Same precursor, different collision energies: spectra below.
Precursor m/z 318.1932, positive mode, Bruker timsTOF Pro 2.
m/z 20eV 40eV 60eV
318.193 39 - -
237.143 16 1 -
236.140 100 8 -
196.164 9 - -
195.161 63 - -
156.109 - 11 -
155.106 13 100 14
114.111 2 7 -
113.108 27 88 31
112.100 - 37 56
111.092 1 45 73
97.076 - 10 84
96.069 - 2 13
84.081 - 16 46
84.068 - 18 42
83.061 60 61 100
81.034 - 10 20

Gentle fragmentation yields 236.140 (C12H18N3O2+) as the main ion, while stronger fragmentation makes 83.061 (C4H7N2+) the main ion.
adduct	[M+H]+
formula	C16H23N5O2
smiles	CCN1CCN(C(=O)NCc2ccoc2)CC1c1nccn1C
